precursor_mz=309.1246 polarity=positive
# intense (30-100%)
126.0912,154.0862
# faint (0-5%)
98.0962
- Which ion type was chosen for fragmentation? [M+H]+
- Empirical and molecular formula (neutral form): C15H17FN2O4
- Major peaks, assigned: 154.0862 C8H12NO2+; 126.0912 C7H12NO+; 98.0962 C6H12N+
- What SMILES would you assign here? N(C(=O)CN1CCCCCC1=O)c1ccc(F)c(C(=O)O)c1
- Instrument: Orbitrap ID-X
- Collision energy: NCE 20
